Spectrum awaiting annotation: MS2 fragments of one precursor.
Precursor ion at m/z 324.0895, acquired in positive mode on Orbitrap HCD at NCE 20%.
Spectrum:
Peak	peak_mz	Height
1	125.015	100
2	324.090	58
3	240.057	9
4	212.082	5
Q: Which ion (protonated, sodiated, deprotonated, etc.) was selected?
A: [M+H]+
Q: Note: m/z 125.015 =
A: C7H6Cl+
Q: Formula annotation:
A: C18H14ClN3O
Q: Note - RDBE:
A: 13
Q: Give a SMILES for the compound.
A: Cc1nnc(-c2cc3ccccc3n2Cc2ccccc2Cl)o1
